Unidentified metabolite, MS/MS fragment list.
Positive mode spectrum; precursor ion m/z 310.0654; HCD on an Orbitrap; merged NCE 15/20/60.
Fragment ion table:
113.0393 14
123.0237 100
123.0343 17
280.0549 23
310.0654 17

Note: [M+H]+ assumed; M = 310.0654 - 1.0073 = 309.0581 Da.
Mass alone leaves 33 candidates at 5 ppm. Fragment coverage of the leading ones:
C13H12FN3O3S -0.7 ppm, 100%
C11H6F3N7O -1.5 ppm, 89%
C14H16NO3PS -2.4 ppm, 100%
C10H13F2N3O4S -4.4 ppm, 100%
The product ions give C13H12FN3O3S and C14H16NO3PS the same support; formula: C13H12FN3O3S (-0.7 ppm, RDBE 9).
Fragment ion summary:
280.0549 C12H11FN3O2S+, loss of formaldehyde (CH2O)
123.0237 C7H4FO+, loss of C6H9N3O2S
113.0393 C6H6FO+, loss of C7H7N3O2S
Suggested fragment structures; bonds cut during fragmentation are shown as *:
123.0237 *C(=O)c1cccc(F)c1
Record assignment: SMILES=CSc1nnc(C)c(=O)n1COC(=O)c1cccc(F)c1; formula=C13H12FN3O3S
